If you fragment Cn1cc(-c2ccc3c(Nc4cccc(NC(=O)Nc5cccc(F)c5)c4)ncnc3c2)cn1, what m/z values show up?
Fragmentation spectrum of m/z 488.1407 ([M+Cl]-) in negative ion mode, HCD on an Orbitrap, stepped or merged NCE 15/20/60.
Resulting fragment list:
110.0406/0.04
224.0932/0.25
248.0931/0.02
272.0946/0.03
273.1009/0.05
288.1243/0.03
299.1039/0.04
313.1190/0.04
315.1349/0.48
341.1139/0.10
452.1620/1.00
